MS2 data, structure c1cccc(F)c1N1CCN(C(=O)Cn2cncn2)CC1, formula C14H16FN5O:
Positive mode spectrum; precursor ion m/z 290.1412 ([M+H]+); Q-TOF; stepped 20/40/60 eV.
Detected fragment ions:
95.0298;37(C6H4F+) 109.0461;30(C7H6F+) 110.0358;87(C4H4N3O+) 122.0405;213(C7H5FN+) 124.0561;130(C7H7FN+) 138.0719;143(C8H9FN+) 150.0716;181(C9H9FN+) 151.0689;54(C8H8FN2+) 153.0776;34(C6H9N4O+) 178.0904;122(C10H11FN2+) 179.0976;358(C10H12FN2+) 181.1139;369(C10H14FN2+) 193.1142;42(C11H14FN2+) 221.1090;46(C12H14FN2O+) 247.1000;44(C12H12FN4O+) 290.1421;1000(C14H17FN5O+)
